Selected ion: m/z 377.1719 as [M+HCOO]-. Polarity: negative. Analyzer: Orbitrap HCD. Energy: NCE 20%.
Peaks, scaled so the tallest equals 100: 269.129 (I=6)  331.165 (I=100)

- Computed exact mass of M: 332.1736
- What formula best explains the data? C18H24N2O4
- Sum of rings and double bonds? 8
- SMILES: COc1ccc2cc(C(=O)NCC3(OCCO)CCCC3)[nH]c2c1
